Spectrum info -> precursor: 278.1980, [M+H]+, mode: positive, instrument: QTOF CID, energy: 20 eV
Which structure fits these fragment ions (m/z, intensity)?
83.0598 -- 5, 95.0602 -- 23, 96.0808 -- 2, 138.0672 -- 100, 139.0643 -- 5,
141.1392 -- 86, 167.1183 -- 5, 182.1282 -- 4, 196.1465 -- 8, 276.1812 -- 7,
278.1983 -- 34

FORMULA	C14H23N5O
SMILES	CN1CC2CCCN(C(=O)NCc3cncn3C)C2C1
